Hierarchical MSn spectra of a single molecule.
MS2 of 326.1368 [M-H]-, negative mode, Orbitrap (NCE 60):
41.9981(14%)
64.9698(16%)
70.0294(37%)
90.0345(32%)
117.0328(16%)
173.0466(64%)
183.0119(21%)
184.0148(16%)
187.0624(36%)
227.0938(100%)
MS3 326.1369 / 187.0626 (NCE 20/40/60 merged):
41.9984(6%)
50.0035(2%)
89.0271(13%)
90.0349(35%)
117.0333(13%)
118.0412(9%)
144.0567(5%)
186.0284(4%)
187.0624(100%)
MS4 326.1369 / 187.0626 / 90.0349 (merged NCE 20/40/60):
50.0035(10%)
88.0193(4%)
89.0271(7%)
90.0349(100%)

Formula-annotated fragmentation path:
C15H16N7O2-, minus C6H9N3O gives C9H7N4O-, minus C3H3N3O gives C6H4N-
{"formula": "C15H17N7O2", "smiles": "O=C(c1ccc2n[nH]nc2c1)N1CCCC(n2cc(CO)nn2)C1"}
